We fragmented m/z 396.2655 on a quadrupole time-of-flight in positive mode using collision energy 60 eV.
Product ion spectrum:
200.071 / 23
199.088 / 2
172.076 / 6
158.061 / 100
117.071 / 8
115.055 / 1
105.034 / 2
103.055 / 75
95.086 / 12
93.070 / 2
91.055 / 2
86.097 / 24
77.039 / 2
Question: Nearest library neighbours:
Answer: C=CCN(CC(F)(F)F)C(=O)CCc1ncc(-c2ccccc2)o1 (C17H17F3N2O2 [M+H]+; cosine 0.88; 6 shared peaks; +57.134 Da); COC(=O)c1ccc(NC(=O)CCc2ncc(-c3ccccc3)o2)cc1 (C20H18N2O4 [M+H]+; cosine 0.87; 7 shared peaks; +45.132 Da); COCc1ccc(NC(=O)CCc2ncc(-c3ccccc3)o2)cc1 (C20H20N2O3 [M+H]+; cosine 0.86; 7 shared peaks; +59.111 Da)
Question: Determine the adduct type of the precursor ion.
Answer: [M+H]+
Question: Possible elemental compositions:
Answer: C19H36F3N3S (0.0 ppm), C24H33N3O2 (+2.4 ppm), C21H34F5N (-7.4 ppm); 35 CHNOPSFCl formulas within 10 ppm
Question: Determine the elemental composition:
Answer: C24H33N3O2
Question: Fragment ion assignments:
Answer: 200.071 C12H10NO2+, 158.061 C10H8NO+, 86.097 C5H12N+
Question: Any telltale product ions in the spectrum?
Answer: 77.039 = phenyl
Question: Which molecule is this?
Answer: 3-(5-phenyl-1,3-oxazol-2-yl)-N-{[1-(piperidin-1-yl)cyclohexyl]methyl}propanamide
Question: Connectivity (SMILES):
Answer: O=C(CCc1ncc(-c2ccccc2)o1)NCC1(N2CCCCC2)CCCCC1
